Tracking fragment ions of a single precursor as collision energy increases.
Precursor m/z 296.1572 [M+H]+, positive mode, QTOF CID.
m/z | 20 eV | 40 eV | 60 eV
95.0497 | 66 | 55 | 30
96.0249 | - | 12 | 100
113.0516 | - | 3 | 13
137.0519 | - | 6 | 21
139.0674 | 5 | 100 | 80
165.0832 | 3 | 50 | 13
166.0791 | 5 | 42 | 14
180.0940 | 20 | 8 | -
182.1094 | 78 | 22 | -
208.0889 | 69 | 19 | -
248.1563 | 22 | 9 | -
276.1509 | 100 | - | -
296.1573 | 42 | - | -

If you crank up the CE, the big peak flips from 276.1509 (C15H19FN3O+) to 96.0249 (C5H3FN+).
- Assigned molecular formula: C15H19F2N3O
- Annotated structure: C1CCC(F)(C(=O)N2CCN(c3cccc(F)n3)CC2)C1
